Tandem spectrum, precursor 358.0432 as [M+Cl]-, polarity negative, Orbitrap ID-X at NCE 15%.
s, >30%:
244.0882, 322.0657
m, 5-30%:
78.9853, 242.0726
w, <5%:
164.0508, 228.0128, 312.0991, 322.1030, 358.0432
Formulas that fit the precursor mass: C14H14FN3O3S (-0.6 ppm), C16H15ClFNO3 (+4.2 ppm), C15H15FNO4P (+4.7 ppm), C9H9F4N7O2 (-4.9 ppm); 39 CHNOPSFCl formulas within 5 ppm. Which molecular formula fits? C14H14FN3O3S. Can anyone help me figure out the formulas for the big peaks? 322.0657 C14H13FN3O3S-, 244.0882 C13H11FN3O-, 242.0726 C13H9FN3O-, 78.9853 CH3O2S-. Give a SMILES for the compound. N(CC(=O)Nc1cccnc1)(c1cccc(F)c1)S(C)(=O)=O.
